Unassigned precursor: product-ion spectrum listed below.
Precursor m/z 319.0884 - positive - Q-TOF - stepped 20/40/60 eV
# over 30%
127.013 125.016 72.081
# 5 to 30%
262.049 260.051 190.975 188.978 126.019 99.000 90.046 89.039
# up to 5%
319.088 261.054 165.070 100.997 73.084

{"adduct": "[M+H]+", "formula": "C13H19ClN2O3S", "smiles": "CCCN(CC(=O)NC)S(=O)(=O)c1ccc(Cl)cc1C"}
